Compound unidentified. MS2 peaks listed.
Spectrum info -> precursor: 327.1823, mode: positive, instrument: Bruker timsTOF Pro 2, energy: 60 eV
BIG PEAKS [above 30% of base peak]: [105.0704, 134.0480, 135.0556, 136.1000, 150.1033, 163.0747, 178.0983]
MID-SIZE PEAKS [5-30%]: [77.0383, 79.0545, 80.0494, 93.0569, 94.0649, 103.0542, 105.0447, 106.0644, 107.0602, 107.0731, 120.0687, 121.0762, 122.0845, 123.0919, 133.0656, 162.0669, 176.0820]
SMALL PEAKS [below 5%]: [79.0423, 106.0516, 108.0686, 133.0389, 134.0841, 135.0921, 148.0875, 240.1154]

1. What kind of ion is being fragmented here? [M+H]+
2. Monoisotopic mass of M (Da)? 326.1743
3. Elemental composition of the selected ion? C18H23N4O2+
4. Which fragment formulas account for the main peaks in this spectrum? 178.0983 C9H12N3O+; 176.0820 C9H10N3O+; 150.1033 C8H12N3+; 136.1000 C8H12N2+; 135.0556 C7H7N2O+; 134.0480 C7H6N2O+; 123.0919 C7H11N2+; 105.0704 C8H9+
5. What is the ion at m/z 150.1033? C8H12N3+
6. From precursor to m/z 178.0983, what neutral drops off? C9H11NO
7. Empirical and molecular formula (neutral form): C18H22N4O2
8. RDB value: 10
9. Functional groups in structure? aniline nitrogen; urea; benzene ring; pyridine
10. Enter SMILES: CN(C)c1cc(CNC(=O)NC2CCOc3ccccc32)ccn1
